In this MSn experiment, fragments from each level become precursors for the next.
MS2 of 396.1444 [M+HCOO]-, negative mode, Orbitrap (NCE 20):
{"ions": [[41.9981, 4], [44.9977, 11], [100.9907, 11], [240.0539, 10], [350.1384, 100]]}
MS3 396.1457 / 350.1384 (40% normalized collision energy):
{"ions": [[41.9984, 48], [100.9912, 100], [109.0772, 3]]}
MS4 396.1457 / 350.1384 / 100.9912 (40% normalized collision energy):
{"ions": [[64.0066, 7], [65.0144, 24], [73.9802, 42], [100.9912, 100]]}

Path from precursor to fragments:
C17H23ClN5O4-, minus CH2O2 gives C16H21ClN5O2-, minus C13H19N3O2 gives C3H2ClN2-
formula: C16H22ClN5O2
smiles: Cc1cc(CC(=O)NC2CC(Cn3cc(Cl)cn3)CC2O)n(C)n1
